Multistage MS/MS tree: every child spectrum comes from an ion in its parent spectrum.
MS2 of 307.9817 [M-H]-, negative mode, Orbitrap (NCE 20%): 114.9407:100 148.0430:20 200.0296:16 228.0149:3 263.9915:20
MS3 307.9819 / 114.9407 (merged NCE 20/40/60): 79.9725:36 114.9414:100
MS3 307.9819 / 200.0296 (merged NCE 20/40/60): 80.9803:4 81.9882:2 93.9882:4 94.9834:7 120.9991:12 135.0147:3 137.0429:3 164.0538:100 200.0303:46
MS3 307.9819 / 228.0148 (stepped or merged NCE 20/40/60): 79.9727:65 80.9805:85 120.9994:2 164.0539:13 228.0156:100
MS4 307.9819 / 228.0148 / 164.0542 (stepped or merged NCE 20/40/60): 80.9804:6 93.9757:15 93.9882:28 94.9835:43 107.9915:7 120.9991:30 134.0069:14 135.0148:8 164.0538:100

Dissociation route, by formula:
C10H11ClNO4S2-, minus C6H11NO4S gives C4ClS-
C10H11ClNO4S2-, minus CHClO2 gives C9H10NO2S2-
Question: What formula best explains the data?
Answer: C10H12ClNO4S2
Question: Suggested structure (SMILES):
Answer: O=C(O)c1cc(S(=O)(=O)N2CCCCC2)sc1Cl
